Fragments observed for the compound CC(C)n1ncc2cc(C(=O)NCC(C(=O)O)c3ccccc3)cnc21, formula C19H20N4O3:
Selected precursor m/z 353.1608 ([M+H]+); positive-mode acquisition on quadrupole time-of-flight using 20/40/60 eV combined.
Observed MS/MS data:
peak_mz: 146.035,188.083,353.162,118.040,175.062,119.048,311.114,148.051
RelativeIntensity: 100,94,93,45,37,35,34,16
annotation: C7H4N3O+,C10H10N3O+,C19H21N4O3+,C6H4N3+,C8H7N4O+,C8H7O+,C16H15N4O3+,C7H6N3O+
